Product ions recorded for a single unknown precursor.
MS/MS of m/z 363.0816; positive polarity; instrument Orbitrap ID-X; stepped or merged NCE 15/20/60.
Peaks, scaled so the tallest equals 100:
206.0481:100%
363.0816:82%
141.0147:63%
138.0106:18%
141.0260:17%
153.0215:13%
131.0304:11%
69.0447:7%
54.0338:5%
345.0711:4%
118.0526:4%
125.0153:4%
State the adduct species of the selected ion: [M+H]+
Elemental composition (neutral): C17H13ClF2N4O
Elucidated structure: O=C(NCCc1nc(-c2ccc(Cl)cc2)n[nH]1)c1cc(F)cc(F)c1
